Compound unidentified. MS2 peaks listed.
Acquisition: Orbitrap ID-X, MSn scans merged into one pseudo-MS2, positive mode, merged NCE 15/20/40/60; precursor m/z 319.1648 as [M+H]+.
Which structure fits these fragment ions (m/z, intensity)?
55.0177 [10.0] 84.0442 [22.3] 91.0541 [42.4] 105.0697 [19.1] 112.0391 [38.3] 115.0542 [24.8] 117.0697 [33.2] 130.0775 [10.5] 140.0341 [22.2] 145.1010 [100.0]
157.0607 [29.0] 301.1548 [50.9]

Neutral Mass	318.1580
Precursor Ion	C17H23N2O4+
Fragments	301.1548 C17H21N2O3+; 145.1010 C11H13+; 117.0697 C9H9+; 112.0391 C5H6NO2+; 91.0541 C7H7+
Neutral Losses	H2O (water) to 301.1548
Diagnostic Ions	91.0541 = benzyl/tropylium
Formula	C17H22N2O4
Rdbe	8
Groups	amide; imide; alcohol; benzene ring
Smiles	C(C)(O)(CCc1ccccc1)CNC(=O)CN1C(=O)CCC1=O
Name	2-(2,5-dioxopyrrolidin-1-yl)-N-(2-hydroxy-2-methyl-4-phenylbutyl)acetamide
